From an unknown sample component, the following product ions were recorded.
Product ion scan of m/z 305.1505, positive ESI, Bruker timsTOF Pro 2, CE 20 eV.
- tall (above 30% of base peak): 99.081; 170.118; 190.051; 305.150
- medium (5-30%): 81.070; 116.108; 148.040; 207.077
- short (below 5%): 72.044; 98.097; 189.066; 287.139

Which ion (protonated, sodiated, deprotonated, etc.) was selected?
[M+H]+
What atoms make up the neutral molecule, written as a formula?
C16H20N2O4
Structure, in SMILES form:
CC(NC(=O)CCn1c(=O)oc2ccccc21)C1CCCO1
